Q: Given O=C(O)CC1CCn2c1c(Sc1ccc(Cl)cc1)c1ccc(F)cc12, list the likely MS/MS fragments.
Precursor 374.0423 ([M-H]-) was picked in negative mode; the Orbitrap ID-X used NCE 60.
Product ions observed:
142.9723 999
42.9993 62
165.0049 38
